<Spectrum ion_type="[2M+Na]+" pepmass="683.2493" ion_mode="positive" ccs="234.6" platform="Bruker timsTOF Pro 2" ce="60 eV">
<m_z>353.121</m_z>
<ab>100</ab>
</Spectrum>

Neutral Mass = 330.1304
Formula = C14H17F3N4O2
Precursor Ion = C28H34F6N8NaO4+
